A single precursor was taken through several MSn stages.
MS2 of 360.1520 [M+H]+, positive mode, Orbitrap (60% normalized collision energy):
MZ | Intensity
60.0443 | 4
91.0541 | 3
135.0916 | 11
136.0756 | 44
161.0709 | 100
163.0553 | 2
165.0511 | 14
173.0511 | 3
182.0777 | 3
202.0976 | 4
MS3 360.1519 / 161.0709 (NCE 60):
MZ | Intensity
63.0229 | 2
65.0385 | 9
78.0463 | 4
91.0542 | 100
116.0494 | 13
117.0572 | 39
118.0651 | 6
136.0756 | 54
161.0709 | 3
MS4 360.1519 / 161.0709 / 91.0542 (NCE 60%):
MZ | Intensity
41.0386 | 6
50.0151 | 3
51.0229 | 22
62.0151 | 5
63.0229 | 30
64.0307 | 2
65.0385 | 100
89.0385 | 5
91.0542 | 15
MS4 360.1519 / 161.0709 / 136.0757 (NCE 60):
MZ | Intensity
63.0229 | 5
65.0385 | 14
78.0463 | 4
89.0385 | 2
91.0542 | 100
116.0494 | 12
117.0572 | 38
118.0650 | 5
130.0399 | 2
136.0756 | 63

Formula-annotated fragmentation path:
C19H20F2N3O2+, minus C10H11F2NO gives C9H9N2O+
What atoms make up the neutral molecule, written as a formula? C19H19F2N3O2. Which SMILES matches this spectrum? Fc1ccc(C2CC(O)CN2C(=O)Nc2ccc3c(n2)CCC3)cc1F.
